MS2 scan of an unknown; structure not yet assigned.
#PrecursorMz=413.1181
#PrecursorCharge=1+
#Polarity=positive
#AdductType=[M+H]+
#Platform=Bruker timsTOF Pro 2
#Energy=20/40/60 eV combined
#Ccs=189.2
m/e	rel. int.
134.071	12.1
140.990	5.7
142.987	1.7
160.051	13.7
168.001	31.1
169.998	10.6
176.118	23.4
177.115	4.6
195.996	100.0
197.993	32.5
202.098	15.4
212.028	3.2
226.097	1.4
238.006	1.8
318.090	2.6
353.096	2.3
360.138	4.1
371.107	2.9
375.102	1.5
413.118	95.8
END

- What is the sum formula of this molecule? C21H18ClFN4O2
- Structural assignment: CCCn1c(NC(=O)c2c(-c3c(F)cccc3Cl)noc2C)nc2ccccc21
